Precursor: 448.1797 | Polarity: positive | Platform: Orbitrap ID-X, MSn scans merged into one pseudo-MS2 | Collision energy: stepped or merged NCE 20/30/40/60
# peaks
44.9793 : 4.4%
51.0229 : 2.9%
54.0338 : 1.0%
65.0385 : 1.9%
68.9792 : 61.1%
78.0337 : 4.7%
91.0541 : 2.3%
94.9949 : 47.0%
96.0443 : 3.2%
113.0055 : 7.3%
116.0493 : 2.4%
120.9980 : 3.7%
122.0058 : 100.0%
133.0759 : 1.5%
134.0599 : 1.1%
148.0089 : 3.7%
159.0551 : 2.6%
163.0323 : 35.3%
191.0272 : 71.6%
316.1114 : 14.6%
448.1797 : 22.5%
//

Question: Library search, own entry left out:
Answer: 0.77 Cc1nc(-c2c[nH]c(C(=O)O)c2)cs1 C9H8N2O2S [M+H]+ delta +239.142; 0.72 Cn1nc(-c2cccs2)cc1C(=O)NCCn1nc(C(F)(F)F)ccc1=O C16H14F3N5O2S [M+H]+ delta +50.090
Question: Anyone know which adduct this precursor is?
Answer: [M+H]+
Question: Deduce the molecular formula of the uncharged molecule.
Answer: C24H25N5O2S
Question: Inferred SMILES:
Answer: Cc1ccccc1-c1noc(CC2CCCN(C(=O)c3cc(-c4cccs4)nn3C)C2)n1
